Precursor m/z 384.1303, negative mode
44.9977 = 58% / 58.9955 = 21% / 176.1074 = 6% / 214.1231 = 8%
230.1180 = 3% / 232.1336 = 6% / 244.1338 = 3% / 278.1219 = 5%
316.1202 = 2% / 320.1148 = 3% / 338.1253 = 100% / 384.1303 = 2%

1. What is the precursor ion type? [M+HCOO]-
2. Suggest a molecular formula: C17H25NO2S2
3. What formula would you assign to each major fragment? 338.1253 C17H24NO2S2-; 232.1336 C14H18NO2-; 214.1231 C14H16NO-; 176.1074 C11H14NO-; 58.9955 C2H3S-
4. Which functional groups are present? amide; alcohol; thioether; benzene ring
5. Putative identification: 4-Tert-butyl-N-[(6-hydroxy-1,4-dithiepan-6-yl)methyl]benzamide
6. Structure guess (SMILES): CC(C)(C)c1ccc(C(=O)NCC2(O)CSCCSC2)cc1
7. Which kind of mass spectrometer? Orbitrap ID-X
8. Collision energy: NCE 15/20/60 merged
